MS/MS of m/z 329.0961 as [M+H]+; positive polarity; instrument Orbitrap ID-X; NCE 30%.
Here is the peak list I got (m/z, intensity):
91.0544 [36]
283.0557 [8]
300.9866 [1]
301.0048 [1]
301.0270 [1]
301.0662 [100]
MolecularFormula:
C17H16N2O3S
Fragment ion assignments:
91.0544 C7H7+
RDB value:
11
In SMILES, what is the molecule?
CCOC(=O)c1sc(C)c2c(=O)n(Cc3ccccc3)cnc12
